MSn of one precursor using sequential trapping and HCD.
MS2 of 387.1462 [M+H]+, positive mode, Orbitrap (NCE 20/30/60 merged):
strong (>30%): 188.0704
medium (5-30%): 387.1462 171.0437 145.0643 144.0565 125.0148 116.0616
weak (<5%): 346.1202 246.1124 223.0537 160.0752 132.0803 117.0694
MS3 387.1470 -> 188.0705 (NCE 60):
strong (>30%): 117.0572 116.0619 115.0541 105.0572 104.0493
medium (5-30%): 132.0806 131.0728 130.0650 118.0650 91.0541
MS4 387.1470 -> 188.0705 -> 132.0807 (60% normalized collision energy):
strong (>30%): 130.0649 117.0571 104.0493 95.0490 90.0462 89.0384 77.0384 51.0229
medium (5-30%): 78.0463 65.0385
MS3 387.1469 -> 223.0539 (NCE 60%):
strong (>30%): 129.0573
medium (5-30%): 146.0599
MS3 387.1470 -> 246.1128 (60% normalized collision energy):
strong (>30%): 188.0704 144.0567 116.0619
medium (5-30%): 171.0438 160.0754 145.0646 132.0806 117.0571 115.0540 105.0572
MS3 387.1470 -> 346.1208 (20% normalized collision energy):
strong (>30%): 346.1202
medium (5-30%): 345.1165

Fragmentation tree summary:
C21H24ClN2O3+ -(C10H14ClNO)-> C11H10NO2+ -(C2O2)-> C9H10N+
C21H24ClN2O3+ -(C7H8ClN)-> C14H16NO3+
C21H24ClN2O3+ -(C2H3N)-> C19H21ClNO3+
Q: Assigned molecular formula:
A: C21H23ClN2O3
Q: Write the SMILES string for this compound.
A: O=C1CCCc2cc(C(=O)N(CCCO)Cc3cccc(Cl)c3)ccc2N1
